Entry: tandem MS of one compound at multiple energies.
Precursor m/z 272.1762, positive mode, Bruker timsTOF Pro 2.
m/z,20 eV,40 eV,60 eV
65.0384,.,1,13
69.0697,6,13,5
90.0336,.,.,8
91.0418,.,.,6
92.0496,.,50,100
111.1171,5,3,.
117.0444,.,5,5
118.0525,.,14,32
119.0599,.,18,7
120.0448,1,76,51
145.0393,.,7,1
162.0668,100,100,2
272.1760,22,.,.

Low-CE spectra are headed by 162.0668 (C8H8N3O+); high-CE spectra are headed by 92.0496 (C6H6N+).
Question: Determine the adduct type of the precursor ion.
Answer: [M+H]+
Question: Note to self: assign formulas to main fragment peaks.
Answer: 162.0668 C8H8N3O+; 119.0599 C7H7N2+; 118.0525 C7H6N2+; 92.0496 C6H6N+; 69.0697 C5H9+; 65.0384 C5H5+
Question: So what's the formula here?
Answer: C16H21N3O
Question: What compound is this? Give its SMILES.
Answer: c1cc(NC2CCCCCCC2)cc(-c2nnco2)c1
